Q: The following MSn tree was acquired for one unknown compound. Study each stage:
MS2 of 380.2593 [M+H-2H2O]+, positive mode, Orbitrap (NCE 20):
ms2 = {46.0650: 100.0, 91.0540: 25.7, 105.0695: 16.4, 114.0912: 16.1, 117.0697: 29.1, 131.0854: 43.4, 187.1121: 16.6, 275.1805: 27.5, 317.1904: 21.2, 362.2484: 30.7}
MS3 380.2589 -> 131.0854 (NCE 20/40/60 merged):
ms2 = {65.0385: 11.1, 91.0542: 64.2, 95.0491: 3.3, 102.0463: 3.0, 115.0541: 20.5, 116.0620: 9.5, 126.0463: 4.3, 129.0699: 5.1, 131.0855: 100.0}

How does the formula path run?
C25H34NO2+ -(C15H23NO2)-> C10H11+
FORMULA: C25H37NO4
CLASS: Fatty Acyls / Eicosanoids
NAME: Bimatoprost
SMILES: CCNC(=O)CCCC=CCC1C(O)CC(O)C1C=CC(O)CCc1ccccc1
